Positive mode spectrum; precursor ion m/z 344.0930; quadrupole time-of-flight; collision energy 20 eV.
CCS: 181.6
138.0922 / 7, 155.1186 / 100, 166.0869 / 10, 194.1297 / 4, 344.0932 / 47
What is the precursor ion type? [M+H]+. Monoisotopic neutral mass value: 343.0854. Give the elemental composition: C15H19Cl2N3O2. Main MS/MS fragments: 166.0869 C9H12NO2+; 155.1186 C8H15N2O+; 138.0922 C8H12NO+. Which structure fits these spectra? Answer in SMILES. CC(C(=O)Nc1cc(Cl)ccc1Cl)N1CCCC(C(N)=O)C1.
